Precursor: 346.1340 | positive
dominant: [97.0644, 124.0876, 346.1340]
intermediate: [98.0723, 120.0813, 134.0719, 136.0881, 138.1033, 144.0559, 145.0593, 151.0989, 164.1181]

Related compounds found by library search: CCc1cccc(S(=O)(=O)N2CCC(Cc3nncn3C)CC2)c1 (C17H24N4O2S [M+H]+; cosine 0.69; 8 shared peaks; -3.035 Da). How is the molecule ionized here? [M+H]+. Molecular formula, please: C16H19N5O2S. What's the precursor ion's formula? C16H20N5O2S+. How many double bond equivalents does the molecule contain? 10. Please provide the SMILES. Cn1cnnc1CC1CCN(S(=O)(=O)c2cccc(C#N)c2)CC1. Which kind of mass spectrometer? Bruker timsTOF Pro 2. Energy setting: 40 eV. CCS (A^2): 184.2.
